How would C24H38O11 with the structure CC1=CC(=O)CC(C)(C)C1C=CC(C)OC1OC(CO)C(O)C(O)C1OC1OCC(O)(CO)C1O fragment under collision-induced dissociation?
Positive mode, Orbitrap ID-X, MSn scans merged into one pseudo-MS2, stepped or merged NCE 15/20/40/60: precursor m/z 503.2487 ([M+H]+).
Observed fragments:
strong, over 30%: m/z 209.1539 [C13H21O2+] 191.1432 [C13H19O+] 133.1012 [C10H13+]
medium, 5 to 30%: m/z 149.1325 [C11H17+] 137.0961 [C9H13O+] 135.0805 [C9H11O+] 121.1012 [C9H13+] 107.0855 [C8H11+] 105.0699 [C8H9+] 91.0542 [C7H7+] 79.0542 [C6H7+] 43.0179 [C2H3O+]
